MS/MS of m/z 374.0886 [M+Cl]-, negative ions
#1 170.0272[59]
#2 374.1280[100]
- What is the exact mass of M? 339.1195
- Give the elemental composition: C16H16F3N3O2
- SMILES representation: c1c(C(F)(F)F)ccnc1N1CC(NC(=O)c2cc(C)oc2C)C1
- Instrument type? Orbitrap ID-X
- CE: NCE 15%
